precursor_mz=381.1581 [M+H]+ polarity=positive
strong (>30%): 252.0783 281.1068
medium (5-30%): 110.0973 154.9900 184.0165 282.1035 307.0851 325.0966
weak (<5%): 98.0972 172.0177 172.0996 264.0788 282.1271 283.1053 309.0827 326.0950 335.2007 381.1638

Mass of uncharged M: 380.1503. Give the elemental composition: C19H25ClN2O4. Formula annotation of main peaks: 325.0966 C15H18ClN2O4+, 281.1068 C14H18ClN2O2+, 252.0783 C13H15ClNO2+. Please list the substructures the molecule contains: amide, phenol, carbamate, benzene ring, piperidine, aryl chloride. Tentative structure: CC(C)(C)OC(=O)N1CCC2(CC1)CCN2C(=O)c1ccc(O)c(Cl)c1. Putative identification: tert-butyl 1-(3-chloro-4-hydroxybenzoyl)-1,7-diazaspiro[3.5]nonane-7-carboxylate. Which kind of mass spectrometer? Bruker timsTOF Pro 2. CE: 20 eV. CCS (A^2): 279.0.
